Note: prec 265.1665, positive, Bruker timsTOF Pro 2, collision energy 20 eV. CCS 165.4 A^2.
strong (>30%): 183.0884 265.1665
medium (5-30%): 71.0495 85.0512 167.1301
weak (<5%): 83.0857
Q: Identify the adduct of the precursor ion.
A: [M+H]+
Q: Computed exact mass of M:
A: 264.1586
Q: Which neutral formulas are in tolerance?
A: C13H20N4O2 (+2.3 ppm), C11H25N2O3P (-4.0 ppm), C13H28OS2 (+4.0 ppm); 7 CHNOPSFCl formulas within 10 ppm
Q: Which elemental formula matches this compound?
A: C13H20N4O2
Q: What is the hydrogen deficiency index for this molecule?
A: 6
Q: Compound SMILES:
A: C1(C(=O)Nc2ncn(C3CCCCC3)n2)CCCO1
Q: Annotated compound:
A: (2S)-N-(1-cyclohexyl-1H-1,2,4-triazol-3-yl)oxolane-2-carboxamide
